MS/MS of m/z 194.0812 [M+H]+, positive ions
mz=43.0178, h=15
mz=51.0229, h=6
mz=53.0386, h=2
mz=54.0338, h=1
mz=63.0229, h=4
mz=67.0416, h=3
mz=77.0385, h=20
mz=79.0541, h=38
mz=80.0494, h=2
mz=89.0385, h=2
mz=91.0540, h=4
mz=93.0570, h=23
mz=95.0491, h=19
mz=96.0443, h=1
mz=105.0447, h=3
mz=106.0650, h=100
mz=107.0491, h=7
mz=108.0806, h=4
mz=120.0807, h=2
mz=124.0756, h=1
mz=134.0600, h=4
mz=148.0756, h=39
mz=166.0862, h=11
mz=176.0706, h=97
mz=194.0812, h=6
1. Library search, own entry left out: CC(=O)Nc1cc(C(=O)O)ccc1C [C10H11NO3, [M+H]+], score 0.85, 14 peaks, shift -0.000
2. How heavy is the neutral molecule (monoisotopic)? 193.0739
3. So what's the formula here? C10H11NO3
4. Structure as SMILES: N(C(C)=O)c1ccc(C)c(C(=O)O)c1
5. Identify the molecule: 5-acetamido-2-methylbenzoic acid
6. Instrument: Orbitrap ID-X, MSn scans merged into one pseudo-MS2
7. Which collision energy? NCE 15/20/40/60 merged
